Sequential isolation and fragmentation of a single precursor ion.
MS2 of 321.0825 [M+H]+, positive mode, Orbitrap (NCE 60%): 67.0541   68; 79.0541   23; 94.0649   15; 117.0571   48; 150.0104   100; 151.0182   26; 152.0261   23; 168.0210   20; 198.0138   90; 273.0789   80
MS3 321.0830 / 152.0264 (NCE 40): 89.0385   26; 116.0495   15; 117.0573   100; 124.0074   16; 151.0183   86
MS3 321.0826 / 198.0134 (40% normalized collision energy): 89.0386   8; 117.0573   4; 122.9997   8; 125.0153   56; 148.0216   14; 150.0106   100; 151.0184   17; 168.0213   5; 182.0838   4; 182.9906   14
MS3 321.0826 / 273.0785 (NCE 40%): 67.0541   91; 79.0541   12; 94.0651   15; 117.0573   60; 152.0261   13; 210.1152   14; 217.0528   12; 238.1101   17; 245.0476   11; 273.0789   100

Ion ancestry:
C16H18ClN2OS+, minus CH4S gives C15H14ClN2O+
Molecular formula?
C16H17ClN2OS
What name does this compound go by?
3-(3-chloro-2-methylphenyl)-2-(methylsulfanyl)-3,4,5,6,7,8-hexahydroquinazolin-4-one
Proposed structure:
CSc1nc2c(c(=O)n1-c1cccc(Cl)c1C)CCCC2
